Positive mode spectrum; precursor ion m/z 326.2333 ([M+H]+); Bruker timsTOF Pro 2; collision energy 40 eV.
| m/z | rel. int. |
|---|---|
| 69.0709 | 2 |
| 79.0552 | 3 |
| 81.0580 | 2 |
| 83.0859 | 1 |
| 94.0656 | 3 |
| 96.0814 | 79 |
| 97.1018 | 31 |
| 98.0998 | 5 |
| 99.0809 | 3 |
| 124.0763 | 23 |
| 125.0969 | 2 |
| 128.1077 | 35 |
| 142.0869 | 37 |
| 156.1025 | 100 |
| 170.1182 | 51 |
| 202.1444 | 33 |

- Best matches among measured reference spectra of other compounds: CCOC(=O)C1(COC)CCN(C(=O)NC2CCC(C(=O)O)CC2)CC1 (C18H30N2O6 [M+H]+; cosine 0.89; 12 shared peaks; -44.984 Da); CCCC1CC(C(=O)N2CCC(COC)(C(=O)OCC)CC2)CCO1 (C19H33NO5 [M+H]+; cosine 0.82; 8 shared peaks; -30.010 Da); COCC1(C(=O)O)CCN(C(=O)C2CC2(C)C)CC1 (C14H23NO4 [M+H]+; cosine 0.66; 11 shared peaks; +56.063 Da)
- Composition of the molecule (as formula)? C18H31NO4
- Which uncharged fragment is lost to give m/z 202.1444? C8H12O
- Connectivity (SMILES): C(=O)(CC1CCCCC1)N1CCC(COC)(C(=O)OCC)CC1
- Compound: ethyl 1-(2-cyclohexylacetyl)-4-(methoxymethyl)piperidine-4-carboxylate
